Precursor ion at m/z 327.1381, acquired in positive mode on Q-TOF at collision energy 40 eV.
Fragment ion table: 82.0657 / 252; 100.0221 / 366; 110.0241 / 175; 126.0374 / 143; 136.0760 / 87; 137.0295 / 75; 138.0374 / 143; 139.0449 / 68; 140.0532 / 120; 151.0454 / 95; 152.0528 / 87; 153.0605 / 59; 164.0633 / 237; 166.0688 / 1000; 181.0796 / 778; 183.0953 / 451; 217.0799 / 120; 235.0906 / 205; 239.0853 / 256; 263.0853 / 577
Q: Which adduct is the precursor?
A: [M+H]+
Q: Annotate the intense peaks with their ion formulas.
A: 263.0853 C13H15N2O2S+, 183.0953 C9H15N2S+, 181.0796 C9H13N2S+, 166.0688 C9H12NS+, 100.0221 C4H6NS+
Q: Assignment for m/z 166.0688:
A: C9H12NS+
Q: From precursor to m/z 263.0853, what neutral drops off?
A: C2H8O2
Q: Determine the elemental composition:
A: C15H22N2O4S
Q: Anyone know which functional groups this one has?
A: ester, amide, alcohol, piperidine, thiazole
Q: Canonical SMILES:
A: Cc1csc(C2CCN(C(=O)C(O)CC(=O)OCC)CC2)n1
